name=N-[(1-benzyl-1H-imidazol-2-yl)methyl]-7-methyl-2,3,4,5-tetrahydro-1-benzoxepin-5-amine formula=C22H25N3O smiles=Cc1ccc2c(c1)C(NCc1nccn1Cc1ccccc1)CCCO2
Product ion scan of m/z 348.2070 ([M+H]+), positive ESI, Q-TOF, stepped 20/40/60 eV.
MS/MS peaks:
```text
77.039(3%) C6H5+
79.055(3%) C6H7+
91.055(78%) C7H7+
105.070(54%) C8H9+
121.065(13%) C8H9O+
128.062(4%) C10H8+
131.049(5%) C9H7O+
133.065(5%) C9H9O+
133.102(13%) C10H13+
143.086(3%) C11H11+
145.065(4%) C10H9O+
146.073(19%) C8H8N3+
161.097(100%) C11H13O+
171.092(55%) C11H11N2+
188.119(74%) C11H14N3+
348.208(9%) C22H26N3O+
```
CCS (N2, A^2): 180.6
